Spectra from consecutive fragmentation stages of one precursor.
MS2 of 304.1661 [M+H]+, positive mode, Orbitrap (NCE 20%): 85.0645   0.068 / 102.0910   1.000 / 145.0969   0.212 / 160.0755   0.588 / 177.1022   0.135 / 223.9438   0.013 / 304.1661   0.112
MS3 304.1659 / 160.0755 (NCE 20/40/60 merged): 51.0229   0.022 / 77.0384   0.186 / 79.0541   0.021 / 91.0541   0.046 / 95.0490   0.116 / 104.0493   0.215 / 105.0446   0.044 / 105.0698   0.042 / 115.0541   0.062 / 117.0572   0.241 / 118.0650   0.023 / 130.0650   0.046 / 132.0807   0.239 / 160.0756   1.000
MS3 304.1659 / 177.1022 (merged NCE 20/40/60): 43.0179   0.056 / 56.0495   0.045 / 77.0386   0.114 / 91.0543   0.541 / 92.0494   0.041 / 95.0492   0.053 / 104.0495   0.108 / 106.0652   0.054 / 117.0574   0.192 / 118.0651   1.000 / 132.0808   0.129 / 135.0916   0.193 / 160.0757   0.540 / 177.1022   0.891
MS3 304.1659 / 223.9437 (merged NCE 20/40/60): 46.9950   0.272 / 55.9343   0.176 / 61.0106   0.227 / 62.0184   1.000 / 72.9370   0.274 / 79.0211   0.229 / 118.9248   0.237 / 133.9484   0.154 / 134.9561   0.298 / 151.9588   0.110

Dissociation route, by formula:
C16H22N3O3+, minus C6H12N2O2 gives C10H10NO+
C16H22N3O3+, minus C6H9NO2 gives C10H13N2O+
Which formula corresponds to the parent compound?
C16H21N3O3
Report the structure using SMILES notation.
O=C(NCC1CCCO1)NC1CC(=O)N(c2ccccc2)C1
